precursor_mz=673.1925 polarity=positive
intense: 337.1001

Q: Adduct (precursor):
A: [2M+H]+
Q: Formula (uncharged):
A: C16H14F2N2O4
Q: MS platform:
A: Bruker timsTOF Pro 2
Q: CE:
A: 20 eV
Q: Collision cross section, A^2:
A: 243.9
